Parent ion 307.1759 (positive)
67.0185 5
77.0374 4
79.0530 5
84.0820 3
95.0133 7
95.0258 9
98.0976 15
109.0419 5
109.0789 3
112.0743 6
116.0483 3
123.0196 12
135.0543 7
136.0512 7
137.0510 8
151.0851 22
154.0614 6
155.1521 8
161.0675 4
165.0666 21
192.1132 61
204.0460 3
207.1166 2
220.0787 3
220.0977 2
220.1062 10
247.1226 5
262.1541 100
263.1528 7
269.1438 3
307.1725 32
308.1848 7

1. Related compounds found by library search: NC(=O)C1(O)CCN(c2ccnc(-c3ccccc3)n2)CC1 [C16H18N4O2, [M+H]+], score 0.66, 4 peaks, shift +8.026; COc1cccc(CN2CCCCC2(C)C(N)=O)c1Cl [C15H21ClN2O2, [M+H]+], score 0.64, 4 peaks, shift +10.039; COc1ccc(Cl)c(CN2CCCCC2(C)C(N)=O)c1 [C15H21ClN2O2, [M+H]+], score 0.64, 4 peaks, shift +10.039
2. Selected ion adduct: [M+H]+
3. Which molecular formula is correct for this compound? C15H22N4O3
4. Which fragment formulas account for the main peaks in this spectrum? 263.1528 C13H19N4O2+, 262.1541 C14H20N3O2+, 192.1132 C10H14N3O+, 165.0666 C8H9N2O2+, 136.0512 C6H6N3O+, 123.0196 C5H3N2O2+, 98.0976 C6H12N+, 95.0258 C4H3N2O+
5. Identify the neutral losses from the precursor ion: CH3NO (formamide (or NH3 + CO)) to 262.1541
6. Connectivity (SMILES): NC(=O)C1(N(C)C(=O)c2ccc(=O)n(CCC)n2)CCCC1
7. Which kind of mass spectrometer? Bruker timsTOF Pro 2
8. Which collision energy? stepped 20/40/60 eV
9. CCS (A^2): 174.9
